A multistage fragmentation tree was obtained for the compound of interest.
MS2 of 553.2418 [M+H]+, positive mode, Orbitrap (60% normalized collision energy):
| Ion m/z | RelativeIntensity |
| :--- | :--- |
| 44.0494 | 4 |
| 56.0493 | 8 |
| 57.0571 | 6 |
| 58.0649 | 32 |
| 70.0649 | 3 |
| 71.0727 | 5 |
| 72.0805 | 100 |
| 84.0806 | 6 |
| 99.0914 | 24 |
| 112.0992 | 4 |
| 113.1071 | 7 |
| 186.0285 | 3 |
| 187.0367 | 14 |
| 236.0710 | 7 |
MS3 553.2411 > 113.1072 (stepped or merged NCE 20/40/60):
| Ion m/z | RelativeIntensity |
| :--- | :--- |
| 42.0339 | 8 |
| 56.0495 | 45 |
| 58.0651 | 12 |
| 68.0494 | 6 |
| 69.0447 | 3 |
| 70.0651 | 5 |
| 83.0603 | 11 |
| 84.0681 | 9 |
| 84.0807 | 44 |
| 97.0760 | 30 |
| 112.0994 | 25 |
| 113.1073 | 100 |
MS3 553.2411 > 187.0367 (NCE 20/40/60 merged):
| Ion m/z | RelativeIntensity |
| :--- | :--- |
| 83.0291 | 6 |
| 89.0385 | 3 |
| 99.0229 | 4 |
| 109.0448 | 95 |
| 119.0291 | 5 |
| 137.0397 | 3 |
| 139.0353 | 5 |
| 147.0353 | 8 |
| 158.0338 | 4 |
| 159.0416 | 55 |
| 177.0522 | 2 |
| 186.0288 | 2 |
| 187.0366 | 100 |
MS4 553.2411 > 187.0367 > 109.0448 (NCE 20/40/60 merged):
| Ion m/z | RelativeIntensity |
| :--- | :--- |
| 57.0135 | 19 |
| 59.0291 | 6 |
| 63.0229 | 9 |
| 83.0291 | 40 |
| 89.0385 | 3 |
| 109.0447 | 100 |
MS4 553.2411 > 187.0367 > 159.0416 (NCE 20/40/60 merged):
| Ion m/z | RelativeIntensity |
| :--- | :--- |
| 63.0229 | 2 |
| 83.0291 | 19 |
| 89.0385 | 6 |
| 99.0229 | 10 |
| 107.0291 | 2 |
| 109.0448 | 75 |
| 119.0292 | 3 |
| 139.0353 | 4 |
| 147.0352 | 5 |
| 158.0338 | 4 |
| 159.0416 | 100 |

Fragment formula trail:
C30H32F3N4O3+ -(C24H19F3N2O3)-> C6H13N2+
C30H32F3N4O3+ -(C21H26N4O2)-> C9H6F3O+ -(CO)-> C8H6F3+
Question: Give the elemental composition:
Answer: C30H31F3N4O3
Question: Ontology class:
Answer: Benzenoids > Benzene and substituted derivatives > Anilides
Question: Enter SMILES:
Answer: c1(C(F)(F)F)cc(C(=O)Nc2ccc(C)c(Oc3ccc4c(c3)CC(=O)N4)c2)ccc1CN1CCN(CC)CC1
Question: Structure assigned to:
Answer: DDR1-IN-1
